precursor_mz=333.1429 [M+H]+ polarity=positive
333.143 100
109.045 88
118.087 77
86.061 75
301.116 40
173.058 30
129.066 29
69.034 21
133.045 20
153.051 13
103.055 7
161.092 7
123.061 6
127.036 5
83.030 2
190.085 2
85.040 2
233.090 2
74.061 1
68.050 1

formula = C15H19F3N2O3
fragments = 301.116 C14H16F3N2O2+, 173.058 C9H8F3+, 153.051 C9H7F2+, 133.045 C9H6F+, 129.066 C5H9N2O2+, 118.087 C5H12NO2+, 86.061 C4H8NO+, 69.034 C4H5O+
rdbe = 6
smiles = COC1COCC1NC(=O)NC(C)(c1ccccc1)C(F)(F)F
instrument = Bruker timsTOF Pro 2
collision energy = 20/40/60 eV combined
ccs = 165.4
